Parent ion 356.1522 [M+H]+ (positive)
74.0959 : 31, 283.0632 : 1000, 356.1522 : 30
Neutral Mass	355.1451
Formula	C20H22ClN3O
Fragments	283.0632 C16H12ClN2O+, 74.0959 C4H12N+
Neutral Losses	C4H11N (diethylamine) to 283.0632
Class	Quinolines and derivatives / Aminoquinolines and derivatives
Groups	phenol; tertiary amine; aniline nitrogen; benzene ring; pyridine; aryl chloride
Smiles	C(C)N(CC)Cc1cc(Nc2ccnc3cc(Cl)ccc23)ccc1O
Name	amodiaquine
Instrument	Orbitrap ID-X
Collision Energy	NCE 20%
